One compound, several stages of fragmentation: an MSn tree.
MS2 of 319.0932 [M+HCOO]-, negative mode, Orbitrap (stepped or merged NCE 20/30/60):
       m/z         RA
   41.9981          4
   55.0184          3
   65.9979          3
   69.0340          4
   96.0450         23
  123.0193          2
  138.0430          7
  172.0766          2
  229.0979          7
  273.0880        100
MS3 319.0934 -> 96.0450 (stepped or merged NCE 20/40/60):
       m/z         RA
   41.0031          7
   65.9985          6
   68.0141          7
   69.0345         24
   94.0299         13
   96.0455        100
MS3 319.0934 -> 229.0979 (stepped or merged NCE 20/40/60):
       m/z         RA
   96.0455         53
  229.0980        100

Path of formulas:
C15H15N2O6- -(C10H9NO5)-> C5H6NO-
C15H15N2O6- -(C2H2O4)-> C13H13N2O2-
Formula	C14H14N2O4
Smiles	Cc1noc(C)c1C(=O)NCc1cccc(C(=O)O)c1
